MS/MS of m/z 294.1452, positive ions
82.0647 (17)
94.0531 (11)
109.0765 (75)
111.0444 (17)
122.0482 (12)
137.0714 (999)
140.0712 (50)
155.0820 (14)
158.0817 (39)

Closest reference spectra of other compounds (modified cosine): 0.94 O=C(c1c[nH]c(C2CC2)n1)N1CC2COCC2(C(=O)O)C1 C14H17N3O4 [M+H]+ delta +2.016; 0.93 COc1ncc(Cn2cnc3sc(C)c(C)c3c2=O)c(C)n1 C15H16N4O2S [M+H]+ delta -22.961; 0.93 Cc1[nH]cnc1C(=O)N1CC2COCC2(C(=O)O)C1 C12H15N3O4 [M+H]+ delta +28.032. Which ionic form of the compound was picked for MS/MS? [M+H]+. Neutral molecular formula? C14H19N3O4. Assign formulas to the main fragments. 140.0712 C7H10NO2+, 137.0714 C7H9N2O+, 109.0765 C6H9N2+. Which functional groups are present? carboxylic acid, amide, pyrrolidine, imidazole. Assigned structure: CC(C)c1nc(C(=O)N2CC3COCC3(C(=O)O)C2)c[nH]1. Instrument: Bruker timsTOF Pro 2. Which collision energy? 40 eV. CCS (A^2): 170.1.
